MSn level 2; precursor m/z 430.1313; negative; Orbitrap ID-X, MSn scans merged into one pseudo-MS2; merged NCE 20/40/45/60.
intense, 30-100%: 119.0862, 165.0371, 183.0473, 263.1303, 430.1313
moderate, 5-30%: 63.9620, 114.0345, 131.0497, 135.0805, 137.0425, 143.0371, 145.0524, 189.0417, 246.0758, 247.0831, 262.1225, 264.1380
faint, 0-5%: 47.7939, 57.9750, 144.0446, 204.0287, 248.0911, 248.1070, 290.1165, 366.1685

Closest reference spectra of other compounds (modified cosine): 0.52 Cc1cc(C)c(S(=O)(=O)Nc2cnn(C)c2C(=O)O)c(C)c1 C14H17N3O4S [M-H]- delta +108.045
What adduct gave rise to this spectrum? [M-H]-
What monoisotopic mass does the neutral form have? 431.1403
Formula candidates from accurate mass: C12H20F3N7O7 (+2.2 ppm), C22H25NO6S (-3.9 ppm), C15H19F2N7O6 (+4.8 ppm); 96 CHNOPSFCl formulas within 5 ppm
From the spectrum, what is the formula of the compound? C22H25NO6S
Best-matching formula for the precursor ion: C22H24NO6S-
Major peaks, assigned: 246.0758 C13H12NO4-; 183.0473 C9H11O2S-; 165.0371 C9H9OS-; 119.0862 C9H11-; 63.9620 O2S-
Output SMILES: COCCOC(=O)c1c(C)oc2ccc(NS(=O)(=O)c3c(C)cc(C)cc3C)cc12
